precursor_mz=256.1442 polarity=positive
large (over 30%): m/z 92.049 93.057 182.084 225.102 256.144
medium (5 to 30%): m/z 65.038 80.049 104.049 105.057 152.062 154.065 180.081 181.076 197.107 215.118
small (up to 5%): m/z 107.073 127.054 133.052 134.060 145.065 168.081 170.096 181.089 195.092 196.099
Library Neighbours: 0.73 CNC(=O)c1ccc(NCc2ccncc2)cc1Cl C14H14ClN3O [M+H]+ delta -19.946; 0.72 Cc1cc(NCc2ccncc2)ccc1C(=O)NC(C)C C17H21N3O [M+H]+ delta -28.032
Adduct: [M+H]+
Formula: C15H17N3O
Fragments: 225.102 C14H13N2O+; 182.084 C12H10N2+; 93.057 C6H7N+
Smiles: CNC(=O)c1ccc(C)c(NCc2ccncc2)c1
Instrument: Orbitrap ID-X, MSn scans merged into one pseudo-MS2
Collision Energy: NCE 15/20/40/60 merged
